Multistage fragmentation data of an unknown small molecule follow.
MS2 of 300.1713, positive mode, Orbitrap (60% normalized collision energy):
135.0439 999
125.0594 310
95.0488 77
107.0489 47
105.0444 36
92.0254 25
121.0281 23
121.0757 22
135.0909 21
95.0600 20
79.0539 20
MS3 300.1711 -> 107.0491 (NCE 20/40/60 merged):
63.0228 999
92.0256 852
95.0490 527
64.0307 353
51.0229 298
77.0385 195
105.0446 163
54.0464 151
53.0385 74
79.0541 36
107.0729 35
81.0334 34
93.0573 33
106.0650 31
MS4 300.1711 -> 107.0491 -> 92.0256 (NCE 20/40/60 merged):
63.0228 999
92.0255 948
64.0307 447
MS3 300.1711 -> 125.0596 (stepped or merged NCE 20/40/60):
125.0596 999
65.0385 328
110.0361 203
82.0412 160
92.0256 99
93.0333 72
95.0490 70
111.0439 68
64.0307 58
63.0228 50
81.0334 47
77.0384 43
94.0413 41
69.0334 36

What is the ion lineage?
C17H22N3O2+ -(C10H15N3O)-> C7H7O+ -(CH3)-> C6H4O+
By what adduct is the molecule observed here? [M+H]+
Provide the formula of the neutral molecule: C17H21N3O2
Assigned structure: COc1cccc(C(=O)N2CCCC(c3cncn3C)C2)c1
